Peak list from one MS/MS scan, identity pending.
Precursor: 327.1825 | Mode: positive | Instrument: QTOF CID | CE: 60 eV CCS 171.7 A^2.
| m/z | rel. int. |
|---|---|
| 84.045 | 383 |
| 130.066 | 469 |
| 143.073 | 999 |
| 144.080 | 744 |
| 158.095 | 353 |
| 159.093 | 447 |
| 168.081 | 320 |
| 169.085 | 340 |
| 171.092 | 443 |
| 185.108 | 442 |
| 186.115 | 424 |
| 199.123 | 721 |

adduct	[M+H]+
formula	C18H22N4O2
smiles	c1(C)cc(C)n(-c2ccc(CCNC(=O)C3CCC(=O)N3)cc2)n1
name	N-{2-[4-(3,5-dimethyl-1H-pyrazol-1-yl)phenyl]ethyl}-5-oxopyrrolidine-2-carboxamide
